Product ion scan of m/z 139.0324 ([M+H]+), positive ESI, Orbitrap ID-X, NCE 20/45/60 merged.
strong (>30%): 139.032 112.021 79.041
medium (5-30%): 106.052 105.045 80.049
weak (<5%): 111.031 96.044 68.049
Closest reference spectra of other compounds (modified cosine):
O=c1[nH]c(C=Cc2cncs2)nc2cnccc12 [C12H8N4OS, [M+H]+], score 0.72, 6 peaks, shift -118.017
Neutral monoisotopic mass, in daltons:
138.0252
Molecular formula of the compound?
C6H6N2S
Anyone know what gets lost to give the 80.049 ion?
CHNS
What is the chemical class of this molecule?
Organoheterocyclic compounds > Pyridines and derivatives
Suggested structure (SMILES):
NC(=S)c1ccncc1
Common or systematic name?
Thioisonicotinamide
